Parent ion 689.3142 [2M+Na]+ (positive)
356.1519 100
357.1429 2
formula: C16H23N5OS
instrument: Bruker timsTOF Pro 2
collision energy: 20 eV
ccs: 260.8
